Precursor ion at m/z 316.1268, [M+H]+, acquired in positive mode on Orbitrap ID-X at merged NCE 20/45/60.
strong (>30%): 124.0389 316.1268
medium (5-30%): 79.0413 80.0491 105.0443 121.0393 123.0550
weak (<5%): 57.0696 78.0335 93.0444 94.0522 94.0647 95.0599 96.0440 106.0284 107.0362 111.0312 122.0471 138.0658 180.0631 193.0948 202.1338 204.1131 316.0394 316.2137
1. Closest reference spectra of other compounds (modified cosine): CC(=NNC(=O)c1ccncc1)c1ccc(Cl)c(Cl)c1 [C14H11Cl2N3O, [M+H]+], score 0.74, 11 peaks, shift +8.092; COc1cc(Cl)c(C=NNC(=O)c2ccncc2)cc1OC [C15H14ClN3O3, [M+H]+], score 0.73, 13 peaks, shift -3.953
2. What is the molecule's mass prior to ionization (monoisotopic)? 315.1195
3. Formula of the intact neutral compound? C14H16F3N3O2
4. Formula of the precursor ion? C14H17F3N3O2+
5. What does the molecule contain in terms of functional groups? amide, alcohol, pyridine, trifluoromethyl
6. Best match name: 3-isobutyl-1-isonicotinoyl-5-(trifluoromethyl)-4,5-dihydro-1H-pyrazol-5-ol
7. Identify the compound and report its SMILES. CC(C)CC1=NN(C(=O)c2ccncc2)C(O)(C(F)(F)F)C1
